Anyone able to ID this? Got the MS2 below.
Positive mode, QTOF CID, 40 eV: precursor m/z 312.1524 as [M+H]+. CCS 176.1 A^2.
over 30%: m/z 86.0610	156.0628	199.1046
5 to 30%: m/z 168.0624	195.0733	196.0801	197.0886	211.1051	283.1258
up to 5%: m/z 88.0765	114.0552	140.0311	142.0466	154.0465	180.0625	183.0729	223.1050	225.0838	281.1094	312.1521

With [M+H]+ as the ion type, we get M = 312.1524 - 1.0073 = 311.1451.
Formula: C15H19F2N3O2, +1.9 ppm, RDBE 7 (one of 27 candidates at 10 ppm).
Diagnostic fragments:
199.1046 C10H13F2N2+, loss of C5H7NO2
197.0886 C10H11F2N2+, loss of C5H9NO2
168.0624 C9H8F2N+, loss of C6H12N2O2
156.0628 C8H8F2N+, loss of C7H12N2O2
86.0610 C4H8NO+, loss of C11H12F2N2O
Matched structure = 2-[4-(2,5-difluorophenyl)piperazine-1-carbonyl]morpholine, C15H19F2N3O2, N1CCOC(C(=O)N2CCN(c3cc(F)ccc3F)CC2)C1
